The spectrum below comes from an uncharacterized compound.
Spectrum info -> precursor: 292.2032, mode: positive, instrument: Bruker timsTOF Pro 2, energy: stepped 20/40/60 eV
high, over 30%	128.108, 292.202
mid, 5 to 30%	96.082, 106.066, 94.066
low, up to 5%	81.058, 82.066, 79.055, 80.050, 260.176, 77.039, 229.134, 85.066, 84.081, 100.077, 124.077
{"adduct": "[M+H]+", "formula": "C16H25N3O2", "smiles": "CCc1ccnc(C(=O)N(C)CC2CC(OC)CN2C)c1"}
